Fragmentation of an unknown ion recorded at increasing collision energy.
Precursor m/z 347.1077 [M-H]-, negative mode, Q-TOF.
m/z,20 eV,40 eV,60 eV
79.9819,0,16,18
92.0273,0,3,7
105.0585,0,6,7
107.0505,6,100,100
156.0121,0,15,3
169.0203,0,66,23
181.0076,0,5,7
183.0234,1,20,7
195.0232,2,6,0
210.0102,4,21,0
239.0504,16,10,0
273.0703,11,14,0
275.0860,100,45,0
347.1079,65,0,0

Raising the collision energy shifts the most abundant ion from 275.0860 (C14H15N2O2S-) to 107.0505 (C7H7O-).
1. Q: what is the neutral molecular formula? C17H20N2O4S
2. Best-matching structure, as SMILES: c1ccc(OC(C)C(=O)NCc2cccc(S(N)(=O)=O)c2)cc1C
